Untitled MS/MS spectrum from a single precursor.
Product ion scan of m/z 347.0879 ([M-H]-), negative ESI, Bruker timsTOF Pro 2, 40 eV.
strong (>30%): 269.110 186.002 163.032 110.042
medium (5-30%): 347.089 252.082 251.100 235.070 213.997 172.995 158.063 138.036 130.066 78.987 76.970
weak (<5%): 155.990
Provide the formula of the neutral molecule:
C17H17FN2O3S
Detected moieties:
amide, aniline nitrogen, sulfonamide, benzene ring, aryl fluoride
Proposed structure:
O=S(C)(=O)Nc1ccc(F)cc1C(=O)N1CCc2ccccc2C1
What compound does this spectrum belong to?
N-[4-fluoro-2-(1,2,3,4-tetrahydroisoquinoline-2-carbonyl)phenyl]methanesulfonamide
